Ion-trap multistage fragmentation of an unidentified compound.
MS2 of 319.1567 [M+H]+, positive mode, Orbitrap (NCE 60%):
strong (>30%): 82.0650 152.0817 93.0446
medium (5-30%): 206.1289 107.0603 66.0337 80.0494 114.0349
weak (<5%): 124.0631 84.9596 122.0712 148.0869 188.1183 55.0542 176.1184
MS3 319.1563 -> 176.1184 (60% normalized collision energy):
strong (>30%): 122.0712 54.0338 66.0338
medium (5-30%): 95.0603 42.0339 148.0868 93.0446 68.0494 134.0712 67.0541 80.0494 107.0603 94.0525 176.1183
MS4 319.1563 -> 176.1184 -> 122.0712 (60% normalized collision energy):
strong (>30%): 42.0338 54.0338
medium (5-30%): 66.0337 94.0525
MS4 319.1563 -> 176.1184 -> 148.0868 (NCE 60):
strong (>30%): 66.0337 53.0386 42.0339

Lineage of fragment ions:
C16H20FN4O2+ -(C6H6FNO2)-> C10H14N3+ -(C4H6)-> C6H8N3+
C16H20FN4O2+ -(C6H6FNO2)-> C10H14N3+ -(C2H4)-> C8H10N3+
What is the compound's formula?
C16H19FN4O2
Which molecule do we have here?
(4-{4-[(3-fluoropyridin-2-yl)oxy]piperidin-1-yl}-6-methylpyrimidin-2-yl)methanol
Candidate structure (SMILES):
Cc1cc(N2CCC(Oc3ncccc3F)CC2)nc(CO)n1
